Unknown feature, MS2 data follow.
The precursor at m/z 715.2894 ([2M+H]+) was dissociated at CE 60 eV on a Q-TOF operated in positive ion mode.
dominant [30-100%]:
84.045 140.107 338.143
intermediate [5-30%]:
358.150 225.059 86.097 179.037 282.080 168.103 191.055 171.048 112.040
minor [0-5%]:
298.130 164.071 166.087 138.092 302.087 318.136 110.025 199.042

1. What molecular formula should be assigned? C15H18F3N5O2
2. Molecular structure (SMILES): c1(-c2noc(C3CC(=O)N(CC(C)C)C3)n2)cn(C)nc1C(F)(F)F
